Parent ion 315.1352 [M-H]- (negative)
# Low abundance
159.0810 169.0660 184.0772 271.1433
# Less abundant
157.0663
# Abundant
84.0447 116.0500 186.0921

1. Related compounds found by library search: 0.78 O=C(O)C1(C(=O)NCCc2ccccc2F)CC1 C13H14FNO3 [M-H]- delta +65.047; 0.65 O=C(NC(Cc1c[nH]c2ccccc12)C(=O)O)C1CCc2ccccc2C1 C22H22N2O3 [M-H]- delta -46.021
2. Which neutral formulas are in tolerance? C17H20N2O4 (+0.5 ppm), C17H26ClFS (-1.0 ppm), C10H17F5N6 (-3.2 ppm); 47 CHNOPSFCl formulas within 10 ppm
3. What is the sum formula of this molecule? C17H20N2O4
4. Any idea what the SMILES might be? O=C1CCCN1Cc1ccccc1CNC(=O)C1(C(=O)O)CC1
5. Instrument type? Bruker timsTOF Pro 2
6. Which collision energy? 40 eV
7. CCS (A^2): 187.3
